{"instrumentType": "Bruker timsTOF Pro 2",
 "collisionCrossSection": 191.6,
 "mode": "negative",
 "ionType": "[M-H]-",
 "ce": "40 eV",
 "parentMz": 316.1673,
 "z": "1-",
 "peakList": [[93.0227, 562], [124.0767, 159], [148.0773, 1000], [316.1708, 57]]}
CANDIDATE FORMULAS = C17H23N3O3 (+2.0 ppm), C15H20FN7 (-5.8 ppm), C12H23F4N3O2 (+6.1 ppm), C17H26ClF2N (+7.5 ppm); 22 CHNOPSFCl formulas within 10 ppm
FORMULA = C17H23N3O3
FRAGMENTS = 148.0773 C9H10NO-; 124.0767 C7H10NO-; 93.0227 C5H3NO-
SMILES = CC1(C)NC(=O)CCC1NC(=O)c1ccnc(OC2CCC2)c1
